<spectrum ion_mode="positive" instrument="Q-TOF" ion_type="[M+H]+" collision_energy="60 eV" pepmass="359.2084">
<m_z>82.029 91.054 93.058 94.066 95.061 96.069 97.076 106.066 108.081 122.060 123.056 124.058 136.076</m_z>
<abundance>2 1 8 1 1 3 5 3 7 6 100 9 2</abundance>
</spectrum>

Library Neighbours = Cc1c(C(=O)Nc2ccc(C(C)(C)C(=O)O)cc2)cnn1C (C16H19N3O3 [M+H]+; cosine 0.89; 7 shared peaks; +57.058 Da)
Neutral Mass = 358.2005
Candidate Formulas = C19H26N4O3 (+1.8 ppm), C19H26F4N2 (-5.8 ppm), C15H32ClFN2O4 (-6.5 ppm), C16H30N4O3S (-7.6 ppm), C19H31FO3S (+9.3 ppm); 45 CHNOPSFCl formulas within 10 ppm
Formula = C19H26N4O3
Fragments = 123.056 C6H7N2O+, 122.060 C7H8NO+, 108.081 C7H10N+, 97.076 C5H9N2+, 96.069 C5H8N2+, 93.058 C6H7N+
Smiles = Cc1cc(OCC(N)=O)ccc1NC(=O)c1c(C)nn(C(C)(C)C)c1C
Name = 1-tert-butyl-N-[4-(carbamoylmethoxy)-2-methylphenyl]-3,5-dimethyl-1H-pyrazole-4-carboxamide
